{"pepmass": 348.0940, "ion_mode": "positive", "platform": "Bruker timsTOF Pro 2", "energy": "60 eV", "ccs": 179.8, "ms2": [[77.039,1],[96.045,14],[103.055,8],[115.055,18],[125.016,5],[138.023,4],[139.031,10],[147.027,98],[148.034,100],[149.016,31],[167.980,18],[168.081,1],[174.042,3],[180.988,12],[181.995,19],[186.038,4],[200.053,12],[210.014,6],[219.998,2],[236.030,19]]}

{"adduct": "[M+H]+", "formula": "C17H18ClN3OS", "groups": "secondary amine, benzene ring, thiazole, aryl chloride", "smiles": "c1(C)sc(C(C)NCc2ncc(C)o2)nc1-c1ccc(Cl)cc1", "name": "{1-[4-(4-chlorophenyl)-5-methyl-1,3-thiazol-2-yl]ethyl}[(5-methyl-1,3-oxazol-2-yl)methyl]amine"}
